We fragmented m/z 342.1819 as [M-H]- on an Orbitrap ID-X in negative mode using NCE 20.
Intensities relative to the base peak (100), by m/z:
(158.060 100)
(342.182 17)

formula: C19H25N3O3
smiles: CCN(CC)C(=O)CCCNC(=O)Cc1cc2ccccc2c(=O)[nH]1
